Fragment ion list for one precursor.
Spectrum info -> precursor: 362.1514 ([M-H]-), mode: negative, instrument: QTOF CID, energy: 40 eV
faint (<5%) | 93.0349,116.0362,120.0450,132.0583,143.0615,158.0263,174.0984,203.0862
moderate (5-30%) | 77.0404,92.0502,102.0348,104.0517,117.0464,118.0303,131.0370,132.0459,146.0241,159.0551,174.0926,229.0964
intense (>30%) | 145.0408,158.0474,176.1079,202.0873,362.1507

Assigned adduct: [M-H]-. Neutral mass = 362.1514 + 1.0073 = 363.1587 Da.
A 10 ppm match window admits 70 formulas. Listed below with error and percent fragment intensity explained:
C14H21N9OS -0.8 ppm, 99%
C21H21N3O3 +1.1 ppm, 99%
C15H22N7O2P +3.9 ppm, 99%
C14H18FN9O2 +5.3 ppm, 99%
Coverage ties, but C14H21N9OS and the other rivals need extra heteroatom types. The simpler C21H21N3O3 is right (+1.1 ppm; RDBE 13).
Annotated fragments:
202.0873 C12H12NO2-, loss of C9H8N2O
176.1079 C11H14NO-, loss of C10H6N2O2
174.0926 C11H12NO-, loss of C10H8N2O2
159.0551 C9H7N2O-, loss of C12H13NO2
158.0474 C9H6N2O-, loss of C12H14NO2
145.0408 C8H5N2O-, loss of C13H15NO2
132.0459 C8H6NO-, loss of C13H14N2O2
131.0370 C8H5NO-, loss of C13H15N2O2
77.0404 C6H5-, loss of C15H15N3O3
Identified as Cn1nc(C(=O)N2CCCCC2c2cccc(O)c2)c(=O)c2ccccc21 (molecular formula C21H21N3O3).
